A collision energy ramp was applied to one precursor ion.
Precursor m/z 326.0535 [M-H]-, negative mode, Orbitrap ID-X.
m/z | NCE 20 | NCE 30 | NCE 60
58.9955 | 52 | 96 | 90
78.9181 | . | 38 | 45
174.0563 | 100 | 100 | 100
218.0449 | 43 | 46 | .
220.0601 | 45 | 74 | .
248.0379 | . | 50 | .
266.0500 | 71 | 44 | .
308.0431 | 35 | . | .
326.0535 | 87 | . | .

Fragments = 308.0431 C14H14NO3S2-, 266.0500 C12H12NO4S-, 248.0379 C12H10NO3S-, 218.0449 C11H8NO4-, 174.0563 C10H8NO2-, 58.9955 C2H3S-
Formula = C14H17NO4S2
Smiles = O=C(NCC1(O)CSCCSC1)c1ccc2c(c1)OCO2
